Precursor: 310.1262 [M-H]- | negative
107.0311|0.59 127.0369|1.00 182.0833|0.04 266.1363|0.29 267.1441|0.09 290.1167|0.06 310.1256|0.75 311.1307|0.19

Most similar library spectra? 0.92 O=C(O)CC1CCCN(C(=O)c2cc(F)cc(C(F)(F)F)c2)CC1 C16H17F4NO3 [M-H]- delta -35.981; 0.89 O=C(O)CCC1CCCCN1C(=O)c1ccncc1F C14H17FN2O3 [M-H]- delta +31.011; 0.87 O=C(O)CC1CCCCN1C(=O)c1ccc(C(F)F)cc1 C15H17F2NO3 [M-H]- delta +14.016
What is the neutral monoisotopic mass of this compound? 311.1333
Which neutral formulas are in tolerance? C16H19F2NO3 (+0.6 ppm), C14H21F4NS (+1.3 ppm), C12H18FN7S (+2.0 ppm), C19H18FNO2 (+4.2 ppm); 28 CHNOPSFCl formulas within 10 ppm
Which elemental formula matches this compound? C16H19F2NO3
Major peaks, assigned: 266.1363 C15H18F2NO-; 182.0833 C9H12NO3-; 127.0369 C7H5F2-
Which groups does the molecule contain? carboxylic acid; amide; benzene ring; piperidine; aryl fluoride
Inferred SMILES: Cc1cc(F)c(C(=O)N2CCCCC2CCC(=O)O)cc1F
Which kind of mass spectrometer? Bruker timsTOF Pro 2
CE: 20/40/60 eV combined
Collision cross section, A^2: 178.1
